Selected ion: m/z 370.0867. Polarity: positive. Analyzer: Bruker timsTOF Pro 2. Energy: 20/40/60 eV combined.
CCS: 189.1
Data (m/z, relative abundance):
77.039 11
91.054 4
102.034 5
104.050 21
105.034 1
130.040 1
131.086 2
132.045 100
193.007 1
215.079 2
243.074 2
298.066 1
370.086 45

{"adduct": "[M+H]+", "formula": "C18H15N3O4S", "smiles": "CCOC(=O)c1sc2ncn(Cc3nc4ccccc4o3)c(=O)c2c1C"}
